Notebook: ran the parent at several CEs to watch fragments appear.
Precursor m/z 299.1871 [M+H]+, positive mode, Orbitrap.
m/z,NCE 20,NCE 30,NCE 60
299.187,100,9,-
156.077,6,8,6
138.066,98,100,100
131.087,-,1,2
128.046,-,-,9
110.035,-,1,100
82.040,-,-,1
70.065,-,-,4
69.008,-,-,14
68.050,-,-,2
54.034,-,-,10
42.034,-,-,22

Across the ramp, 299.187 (C17H23N4O+) is the base peak at the low end and 110.035 (C4H4N3O+) at the high end.
{"formula": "C17H22N4O", "smiles": "n1(CC)nc(C)c(C(=O)N2CCCCCc3ccccc32)n1"}
